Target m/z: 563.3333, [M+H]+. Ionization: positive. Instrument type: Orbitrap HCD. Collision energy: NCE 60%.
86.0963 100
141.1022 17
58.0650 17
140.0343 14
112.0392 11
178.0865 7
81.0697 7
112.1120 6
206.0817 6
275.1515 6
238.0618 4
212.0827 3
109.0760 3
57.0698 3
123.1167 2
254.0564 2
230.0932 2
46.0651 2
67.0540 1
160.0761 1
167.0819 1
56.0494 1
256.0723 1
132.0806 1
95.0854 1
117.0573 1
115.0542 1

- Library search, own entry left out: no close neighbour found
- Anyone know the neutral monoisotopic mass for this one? 562.3268
- Formula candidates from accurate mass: C31H42N6O4 (-1.3 ppm), C25H52F2N2O5S2 (-4.5 ppm), C24H42ClF3N10 (+4.6 ppm), C29H47FN6S2 (-4.9 ppm); 126 CHNOPSFCl formulas within 5 ppm
- Top-ranked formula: C31H42N6O4
- What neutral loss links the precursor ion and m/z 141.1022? C24H30N4O3
- Any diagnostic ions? 57.0698 = butyl cation
- Which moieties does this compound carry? amide; tertiary amine; urea; benzene ring; pyridine; piperidine
- Give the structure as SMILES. CCN1C(C)(C)CC(Oc2ccc(C(=O)Nc3ccc(NC(=O)Nc4cc(C(C)(C)C)on4)cc3)nc2)CC1(C)C
